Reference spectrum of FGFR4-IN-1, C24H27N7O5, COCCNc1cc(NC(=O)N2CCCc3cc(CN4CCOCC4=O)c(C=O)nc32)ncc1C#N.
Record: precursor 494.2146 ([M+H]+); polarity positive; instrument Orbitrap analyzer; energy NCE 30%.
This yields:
m/z 175.0869 intensité 1.00,
m/z 276.1349 intensité 0.21,
m/z 219.0882 intensité 0.20,
m/z 193.0976 intensité 0.07
